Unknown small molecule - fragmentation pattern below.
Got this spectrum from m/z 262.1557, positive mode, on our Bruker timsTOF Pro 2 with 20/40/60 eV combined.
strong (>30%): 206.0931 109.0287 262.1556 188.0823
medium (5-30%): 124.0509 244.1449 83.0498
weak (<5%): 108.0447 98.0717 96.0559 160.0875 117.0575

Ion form [M+H]+; neutral M computed as 262.1557 - 1.0073 = 261.1484.
8 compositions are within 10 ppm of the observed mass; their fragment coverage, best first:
C14H19N3O2 +2.7 ppm, 100%
C9H20ClN7 +5.9 ppm, 55%
C7H16FN9O +8.6 ppm, 37%
C7H19N9S 0.0 ppm, 31%
C9H19F4N3O +7.7 ppm, 29%
Flag: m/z 244.1449 has no C9H20ClN7-derived formula; C14H19N3O2 gives C14H18N3O+.
C14H19N3O2 was retained as the molecular formula: +2.7 ppm, RDBE 7, best fragment agreement.
Explained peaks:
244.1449 C14H18N3O+, loss of water (H2O)
206.0931 C10H12N3O2+, loss of C4H8
188.0823 C10H10N3O+, loss of C4H10O
124.0509 C5H6N3O+, loss of C9H14O
109.0287 C6H5O2+, loss of C8H15N3
108.0447 C6H6NO+, loss of C8H14N2O
83.0498 C5H7O+, loss of C9H13N3O
Proposed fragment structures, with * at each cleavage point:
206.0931 *n1nc(NC(=O)c2ccoc2C)cc1C
124.0509 *C(=O)Nc1cc(C)n(*)n1
109.0287 *C(=O)c1ccoc1C
83.0498 *c1ccoc1C
The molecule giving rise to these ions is CCC(C)n1nc(NC(=O)c2ccoc2C)cc1C (C14H19N3O2).
